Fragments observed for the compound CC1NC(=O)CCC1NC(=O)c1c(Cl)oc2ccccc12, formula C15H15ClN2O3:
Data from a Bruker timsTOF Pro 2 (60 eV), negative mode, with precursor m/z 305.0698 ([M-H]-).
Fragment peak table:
strong (>30%): 88.0312 116.0265 150.9955
medium (5-30%): 115.0187
CCS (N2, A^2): 170.0
